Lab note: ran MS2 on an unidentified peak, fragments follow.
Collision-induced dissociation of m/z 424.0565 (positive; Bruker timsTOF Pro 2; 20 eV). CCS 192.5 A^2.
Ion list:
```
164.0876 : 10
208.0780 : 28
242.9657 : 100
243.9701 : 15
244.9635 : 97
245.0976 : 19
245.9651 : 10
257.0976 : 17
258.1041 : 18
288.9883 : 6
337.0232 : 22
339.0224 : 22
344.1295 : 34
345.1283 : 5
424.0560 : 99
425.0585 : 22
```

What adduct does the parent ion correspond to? [M+H]+. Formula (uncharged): C19H19BrFNO4. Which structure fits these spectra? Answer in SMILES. COc1cc(C(=O)N2CCOC(c3ccc(F)cc3)C2)cc(OC)c1Br.
